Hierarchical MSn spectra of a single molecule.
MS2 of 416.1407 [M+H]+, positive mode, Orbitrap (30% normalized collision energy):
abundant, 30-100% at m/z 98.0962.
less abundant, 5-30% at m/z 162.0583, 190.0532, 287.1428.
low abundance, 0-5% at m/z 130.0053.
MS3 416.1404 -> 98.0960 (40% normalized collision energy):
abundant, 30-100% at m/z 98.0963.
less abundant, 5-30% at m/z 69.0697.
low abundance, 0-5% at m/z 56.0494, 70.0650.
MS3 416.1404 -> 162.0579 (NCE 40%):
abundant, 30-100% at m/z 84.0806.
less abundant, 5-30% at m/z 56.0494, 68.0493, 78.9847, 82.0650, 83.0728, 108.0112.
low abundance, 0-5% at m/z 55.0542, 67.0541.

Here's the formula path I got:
C18H27ClN3O4S+ -(C12H15ClN2O4S)-> C6H12N+
C18H27ClN3O4S+ -(C12H15ClN2O2)-> C6H12NO2S+
{"formula": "C18H26ClN3O4S", "smiles": "CS(=O)(=O)N1CCC(C(=O)N2CCC(COc3ccncc3Cl)CC2)CC1"}
